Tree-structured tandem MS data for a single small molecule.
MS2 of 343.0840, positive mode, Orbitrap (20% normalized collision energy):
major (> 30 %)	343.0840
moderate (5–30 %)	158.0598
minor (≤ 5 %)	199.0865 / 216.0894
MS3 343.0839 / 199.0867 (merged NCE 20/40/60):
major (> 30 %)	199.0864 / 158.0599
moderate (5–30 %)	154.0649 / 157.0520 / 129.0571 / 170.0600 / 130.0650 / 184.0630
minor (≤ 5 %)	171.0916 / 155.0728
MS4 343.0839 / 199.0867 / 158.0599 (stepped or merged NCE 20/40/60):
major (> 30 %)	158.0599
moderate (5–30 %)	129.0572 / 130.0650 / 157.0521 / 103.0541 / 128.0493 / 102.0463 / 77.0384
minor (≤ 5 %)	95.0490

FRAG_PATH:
C18H16ClN2O3+, minus C6H5ClO2 gives C12H11N2O+, minus C2H3N gives C10H8NO+
Note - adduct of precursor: [M+H]+
Which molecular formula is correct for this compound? C18H15ClN2O3
2D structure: c1ccc(CNC(=O)COc2ccc(Cl)cc2)c(-c2ccco2)n1
